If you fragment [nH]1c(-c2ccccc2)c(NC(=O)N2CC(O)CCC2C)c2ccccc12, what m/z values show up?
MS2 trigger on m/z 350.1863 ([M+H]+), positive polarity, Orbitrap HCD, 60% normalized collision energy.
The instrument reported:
High (above 30% of base peak)	98.0960 81.0695 56.0492 55.0540
Mid (5-30%)	116.1066 79.0538 74.0233 70.0648 82.0282 44.0493 209.1068
Low (below 5%)	131.0598
